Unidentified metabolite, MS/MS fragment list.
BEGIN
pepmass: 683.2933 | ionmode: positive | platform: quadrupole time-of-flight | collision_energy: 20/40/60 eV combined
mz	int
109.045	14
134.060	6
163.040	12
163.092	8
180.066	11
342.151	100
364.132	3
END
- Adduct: [2M+H]+
- What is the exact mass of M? 341.1427
- Any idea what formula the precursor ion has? C40H41F2N2O6+
- Assign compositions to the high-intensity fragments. 180.066 C9H10NO3+; 163.092 C11H12F+; 163.040 C9H7O3+; 134.060 C8H8NO+; 109.045 C7H6F+
- Annotate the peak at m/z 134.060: C8H8NO+
- List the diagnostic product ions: 109.045 = fluorobenzyl
- Give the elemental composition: C20H20FNO3
- Total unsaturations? 11
- Which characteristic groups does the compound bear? carboxylic acid, amide, benzene ring, aryl fluoride
- Annotated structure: O=C(O)Cc1cccc(C(=O)NCC2(c3ccc(F)cc3)CCC2)c1
